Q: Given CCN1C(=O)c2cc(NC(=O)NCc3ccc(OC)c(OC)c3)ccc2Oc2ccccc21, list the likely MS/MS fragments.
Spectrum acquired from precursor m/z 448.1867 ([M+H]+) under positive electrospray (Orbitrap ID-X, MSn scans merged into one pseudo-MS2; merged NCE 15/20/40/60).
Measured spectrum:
mz <- c(77.038, 78.046, 79.054, 105.033, 107.049, 108.057, 135.044, 151.075)
intensity <- c(82, 86, 112, 138, 409, 81, 88, 1000)
label <- c("C6H5+", "C6H6+", "C6H7+", "C7H5O+", "C7H7O+", "C7H8O+", "C8H7O2+", "C9H11O2+")
